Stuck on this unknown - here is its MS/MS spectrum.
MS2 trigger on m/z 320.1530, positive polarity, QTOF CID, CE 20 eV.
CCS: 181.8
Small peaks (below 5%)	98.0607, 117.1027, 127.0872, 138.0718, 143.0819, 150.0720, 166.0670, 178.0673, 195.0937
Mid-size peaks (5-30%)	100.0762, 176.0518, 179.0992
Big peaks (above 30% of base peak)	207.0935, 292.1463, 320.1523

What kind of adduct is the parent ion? [M+H]+
neutral_monoisotopic_mass: 319.1445
Proposed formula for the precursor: C15H19FN5O2+
Q: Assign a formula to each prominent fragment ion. 100.0762 C5H10NO+
Which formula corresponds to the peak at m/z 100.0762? C5H10NO+
Loss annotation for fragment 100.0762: C10H9FN4O
Formula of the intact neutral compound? C15H18FN5O2
Q: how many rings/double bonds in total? 9
functional_groups: amide, secondary amine, benzene ring, morpholine, aryl fluoride
What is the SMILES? Cc1cc(F)ccc1-n1cc(C(=O)NCC2CNCCO2)nn1
